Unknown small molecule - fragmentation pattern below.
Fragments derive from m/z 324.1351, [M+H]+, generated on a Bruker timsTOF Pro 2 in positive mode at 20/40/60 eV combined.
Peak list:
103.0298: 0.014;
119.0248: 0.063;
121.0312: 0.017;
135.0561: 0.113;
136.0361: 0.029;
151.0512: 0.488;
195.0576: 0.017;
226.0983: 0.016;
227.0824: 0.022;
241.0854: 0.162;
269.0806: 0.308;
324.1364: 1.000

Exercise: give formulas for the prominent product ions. 269.0806 C14H11N3O3+; 135.0561 C7H7N2O+
Going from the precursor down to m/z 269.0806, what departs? C4H7
Neutral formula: C18H17N3O3
Enter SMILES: COc1cc(-c2noc(-c3ccccc3OCC3CC3)n2)ccn1
